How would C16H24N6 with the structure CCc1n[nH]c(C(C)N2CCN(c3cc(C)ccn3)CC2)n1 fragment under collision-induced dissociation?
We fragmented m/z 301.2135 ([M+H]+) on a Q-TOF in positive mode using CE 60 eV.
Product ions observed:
92.0498 100
135.0922 87
161.1079 62
124.0872 32
146.0840 20
109.0638 19
133.0765 16
145.0764 13
Ion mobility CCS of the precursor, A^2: 175.1
